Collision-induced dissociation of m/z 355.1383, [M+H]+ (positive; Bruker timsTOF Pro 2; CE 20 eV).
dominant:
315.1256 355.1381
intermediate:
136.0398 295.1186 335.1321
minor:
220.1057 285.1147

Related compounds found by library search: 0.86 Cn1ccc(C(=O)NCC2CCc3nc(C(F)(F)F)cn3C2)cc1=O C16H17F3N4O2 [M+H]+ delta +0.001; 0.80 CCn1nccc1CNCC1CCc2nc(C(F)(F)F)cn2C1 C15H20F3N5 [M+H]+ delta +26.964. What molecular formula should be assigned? C16H17F3N4O2. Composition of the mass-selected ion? C16H18F3N4O2+. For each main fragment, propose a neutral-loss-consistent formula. 335.1321 C16H17F2N4O2+; 315.1256 C16H16FN4O2+; 136.0398 C7H6NO2+. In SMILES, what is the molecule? O=C(Cn1ccccc1=O)NCC1CCc2nc(C(F)(F)F)cn2C1.
